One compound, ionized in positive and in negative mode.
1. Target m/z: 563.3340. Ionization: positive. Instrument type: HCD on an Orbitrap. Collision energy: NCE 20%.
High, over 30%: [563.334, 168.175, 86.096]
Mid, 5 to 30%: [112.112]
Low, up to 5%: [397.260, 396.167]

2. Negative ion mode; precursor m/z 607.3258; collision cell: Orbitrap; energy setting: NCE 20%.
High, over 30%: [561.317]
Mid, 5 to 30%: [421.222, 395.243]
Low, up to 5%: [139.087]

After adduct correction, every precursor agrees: 562.3267 from 563.3340 as [M+H]+, 562.3276 from 607.3258 as [M+HCOO]-.
State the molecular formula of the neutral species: C31H42N6O4
Which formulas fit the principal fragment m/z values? from the [M+H]+ precursor, 397.260 C23H33N4O2+; 396.167 C20H22N5O4+; 168.175 C11H22N+; 112.112 C7H14N+; 86.096 C5H12N+
Candidate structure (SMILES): CCN1C(C)(C)CC(Oc2ccc(C(=O)Nc3ccc(NC(=O)Nc4cc(C(C)(C)C)on4)cc3)nc2)CC1(C)C
